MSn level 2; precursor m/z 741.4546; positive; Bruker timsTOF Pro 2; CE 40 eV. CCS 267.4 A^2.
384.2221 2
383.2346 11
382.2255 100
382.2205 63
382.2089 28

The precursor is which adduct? [2M+Na]+. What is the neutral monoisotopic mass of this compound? 359.2321. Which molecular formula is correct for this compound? C19H29N5O2. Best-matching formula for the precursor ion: C38H58N10NaO4+.
